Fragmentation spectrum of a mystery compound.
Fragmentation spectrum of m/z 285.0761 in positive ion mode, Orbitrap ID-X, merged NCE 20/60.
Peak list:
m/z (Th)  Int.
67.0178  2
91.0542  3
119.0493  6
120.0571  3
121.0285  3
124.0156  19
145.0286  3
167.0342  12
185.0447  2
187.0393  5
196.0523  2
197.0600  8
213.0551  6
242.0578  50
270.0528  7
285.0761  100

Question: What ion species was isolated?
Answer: [M+H]+
Question: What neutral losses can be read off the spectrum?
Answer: CH3 (a methyl radical) to 270.0528
Question: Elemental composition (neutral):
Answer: C16H12O5
Question: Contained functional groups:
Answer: phenol; methoxy; benzene ring
Question: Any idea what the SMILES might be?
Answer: COc1cc(O)c2c(=O)cc(-c3ccc(O)cc3)oc2c1
Question: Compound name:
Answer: Genkwanin
Question: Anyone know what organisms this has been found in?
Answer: Salvia rosmarinus, Daphne genkwa, Salvia yosgadensis, Salvia stenophylla and others
